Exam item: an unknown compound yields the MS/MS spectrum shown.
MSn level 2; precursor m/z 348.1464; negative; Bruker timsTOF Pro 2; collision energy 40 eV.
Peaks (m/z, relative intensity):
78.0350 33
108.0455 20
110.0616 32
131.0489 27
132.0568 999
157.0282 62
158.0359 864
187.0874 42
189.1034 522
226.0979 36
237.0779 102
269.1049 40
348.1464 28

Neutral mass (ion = [M-H]-): 348.1464 + 1.0073 = 349.1537 Da.
Formula: C19H19N5O2, -0.6 ppm, RDBE 13 (one of 49 candidates at 10 ppm).
Fragment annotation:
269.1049 C14H13N4O2-, loss of C5H5N
237.0779 C13H9N4O-, loss of C6H9NO
226.0979 C13H12N3O-, loss of C6H6N2O
189.1034 C11H13N2O-, loss of C8H5N3O
187.0874 C11H11N2O-, loss of C8H7N3O
158.0359 C8H4N3O-, loss of C11H14N2O
132.0568 C7H6N3-, loss of C12H12N2O2
For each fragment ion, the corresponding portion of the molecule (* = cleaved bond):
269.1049 *C(=O)N1CCCCC1C(=O)Nc1cccc2cn[nH]c12
226.0979 *CCCCC(*)C(=O)Nc1cccc2cn[nH]c12
189.1034 *C1CCCCN1C(=O)c1cccnc1
187.0874 *C1CCCCN1C(=O)c1cccnc1
The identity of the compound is O=C(Nc1cccc2cn[nH]c12)C1CCCCN1C(=O)c1cccnc1, formula C19H19N5O2.
